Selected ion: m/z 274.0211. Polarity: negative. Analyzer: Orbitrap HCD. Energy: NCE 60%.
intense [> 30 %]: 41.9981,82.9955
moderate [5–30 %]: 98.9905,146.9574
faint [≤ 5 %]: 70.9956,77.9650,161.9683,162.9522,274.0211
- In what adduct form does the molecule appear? [M-H]-
- Elemental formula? C10H13NO4S2
- State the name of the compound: 3-methyl-N-(thiophene-2-sulfonyl)oxolane-3-carboxamide
- Which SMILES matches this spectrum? CC1(C(=O)NS(=O)(=O)c2cccs2)CCOC1
